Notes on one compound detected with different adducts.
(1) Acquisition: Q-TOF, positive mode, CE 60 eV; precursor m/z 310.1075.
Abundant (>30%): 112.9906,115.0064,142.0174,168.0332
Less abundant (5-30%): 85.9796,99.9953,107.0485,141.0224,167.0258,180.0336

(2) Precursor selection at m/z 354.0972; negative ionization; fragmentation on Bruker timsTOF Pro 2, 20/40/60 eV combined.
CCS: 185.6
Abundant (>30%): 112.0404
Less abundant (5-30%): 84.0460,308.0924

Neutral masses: 309.1002 from 310.1075 as [M+H]+; 309.0990 from 354.0972 as [M+HCOO]-.
{"formula": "C13H16ClN5O2", "fragments": "from the [M+HCOO]- precursor, 308.0924 C13H15ClN5O2-, 112.0404 C5H6NO2-, 84.0460 C4H6NO-", "smiles": "CNC(=O)C1CC(=O)N(C2CN(c3ncc(Cl)cn3)C2)C1"}
